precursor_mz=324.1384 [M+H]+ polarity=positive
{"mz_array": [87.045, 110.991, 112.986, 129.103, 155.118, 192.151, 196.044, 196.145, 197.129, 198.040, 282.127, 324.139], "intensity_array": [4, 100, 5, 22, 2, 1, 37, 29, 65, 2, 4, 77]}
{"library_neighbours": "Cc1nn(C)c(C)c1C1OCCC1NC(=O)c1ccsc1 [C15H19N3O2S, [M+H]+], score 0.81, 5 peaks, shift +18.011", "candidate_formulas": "C15H19ClFN5 (-0.6 ppm), C15H21N3O3S (+2.4 ppm), C13H26NO4PS (-2.8 ppm); 42 CHNOPSFCl formulas within 10 ppm", "formula": "C15H21N3O3S", "fragments": "197.129 C10H17N2O2+, 196.145 C10H18N3O+, 196.044 C9H10NO2S+, 129.103 C6H13N2O+, 110.991 C5H3OS+", "smiles": "CC(=O)N1CCN(C(=O)CCCNC(=O)c2ccsc2)CC1", "instrument": "Bruker timsTOF Pro 2", "collision_energy": "20 eV", "ccs": "178.5"}
